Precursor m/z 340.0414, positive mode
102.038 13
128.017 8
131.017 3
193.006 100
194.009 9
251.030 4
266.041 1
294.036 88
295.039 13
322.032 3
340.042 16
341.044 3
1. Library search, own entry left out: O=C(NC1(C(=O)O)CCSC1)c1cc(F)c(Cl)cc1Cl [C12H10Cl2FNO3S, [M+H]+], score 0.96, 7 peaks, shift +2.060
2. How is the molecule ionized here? [M+H]+
3. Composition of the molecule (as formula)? C15H14ClNO4S
4. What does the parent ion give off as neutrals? CH2O2 (formic acid (or H2O + CO)) to 294.036
5. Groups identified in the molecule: carboxylic acid; amide; thioether; benzene ring; furan; aryl chloride
6. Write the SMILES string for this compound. Cc1c(C(=O)NC2(C(=O)O)CCSC2)oc2ccc(Cl)cc12
7. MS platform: Bruker timsTOF Pro 2
8. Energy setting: 20 eV
9. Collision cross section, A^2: 176.7
